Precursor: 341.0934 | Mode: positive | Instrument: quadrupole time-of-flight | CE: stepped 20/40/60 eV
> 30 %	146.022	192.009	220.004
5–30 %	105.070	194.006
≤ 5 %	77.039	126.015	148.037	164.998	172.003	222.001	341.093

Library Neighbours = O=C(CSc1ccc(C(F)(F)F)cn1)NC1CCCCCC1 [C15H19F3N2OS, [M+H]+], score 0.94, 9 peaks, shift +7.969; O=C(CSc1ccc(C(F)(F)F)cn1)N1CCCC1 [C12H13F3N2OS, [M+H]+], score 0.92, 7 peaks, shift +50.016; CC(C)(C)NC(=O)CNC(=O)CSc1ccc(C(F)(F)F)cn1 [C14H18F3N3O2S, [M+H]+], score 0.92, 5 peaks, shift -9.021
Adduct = [M+H]+
Formula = C16H15F3N2OS
Fragments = 220.004 C8H5F3NOS+, 192.009 C7H5F3NS+, 148.037 C6H5F3N+, 146.022 C6H3F3N+, 126.015 C6H2F2N+, 105.070 C8H9+
Groups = amide, thioether, benzene ring, pyridine, trifluoromethyl
Smiles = c1cccc(CCNC(=O)CSc2ccc(C(F)(F)F)cn2)c1
Name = N-(2-phenylethyl)-2-{[5-(trifluoromethyl)pyridin-2-yl]sulfanyl}acetamide
